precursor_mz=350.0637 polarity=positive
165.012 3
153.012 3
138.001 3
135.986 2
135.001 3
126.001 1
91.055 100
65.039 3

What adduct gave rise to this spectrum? [M+H]+. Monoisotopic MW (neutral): 349.0555. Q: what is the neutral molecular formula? C15H15N3O3S2. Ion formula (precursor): C15H16N3O3S2+. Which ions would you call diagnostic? 91.055 = benzyl/tropylium. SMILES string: CN(Cc1nc2ccsc2c(=O)[nH]1)S(=O)(=O)Cc1ccccc1. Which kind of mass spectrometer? Bruker timsTOF Pro 2. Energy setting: 60 eV. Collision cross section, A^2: 176.2.
